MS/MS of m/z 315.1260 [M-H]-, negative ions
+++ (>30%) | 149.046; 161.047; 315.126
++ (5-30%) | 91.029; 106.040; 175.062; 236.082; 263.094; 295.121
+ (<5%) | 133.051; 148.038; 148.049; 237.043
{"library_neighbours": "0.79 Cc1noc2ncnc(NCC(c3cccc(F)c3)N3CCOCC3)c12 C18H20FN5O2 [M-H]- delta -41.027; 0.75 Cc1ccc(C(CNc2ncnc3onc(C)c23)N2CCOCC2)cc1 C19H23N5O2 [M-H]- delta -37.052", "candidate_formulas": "C16H17FN4O2 (-0.9 ppm), C18H21ClN2O (-3.1 ppm), C15H21FO6 (+3.4 ppm), C8H24N6O3S2 (-5.9 ppm); 46 CHNOPSFCl formulas within 10 ppm", "formula": "C16H17FN4O2", "smiles": "COC(c1ccccc1F)C(C)Nc1ncnc2onc(C)c12", "name": "N-[1-(2-fluorophenyl)-1-methoxypropan-2-yl]-3-methyl-[1,2]oxazolo[5,4-d]pyrimidin-4-amine", "instrument": "Bruker timsTOF Pro 2", "collision_energy": "stepped 20/40/60 eV", "ccs": "177.7"}
